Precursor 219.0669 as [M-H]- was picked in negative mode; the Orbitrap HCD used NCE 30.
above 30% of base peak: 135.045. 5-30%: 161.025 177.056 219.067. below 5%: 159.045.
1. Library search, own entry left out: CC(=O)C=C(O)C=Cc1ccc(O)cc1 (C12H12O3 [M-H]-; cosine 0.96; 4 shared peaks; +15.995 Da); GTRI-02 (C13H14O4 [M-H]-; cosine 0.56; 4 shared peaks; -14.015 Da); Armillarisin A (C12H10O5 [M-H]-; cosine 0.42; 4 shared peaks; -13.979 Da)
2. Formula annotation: C12H12O4
3. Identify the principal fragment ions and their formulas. 177.056 C10H9O3-, 135.045 C8H7O2-
4. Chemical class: Benzenoids / Phenols
5. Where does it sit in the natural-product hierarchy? Shikimates and Phenylpropanoids > Diarylheptanoids > Linear diarylheptanoids
6. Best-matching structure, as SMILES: CC(=O)C=C(O)C=Cc1ccc(O)c(O)c1
7. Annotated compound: hispolon
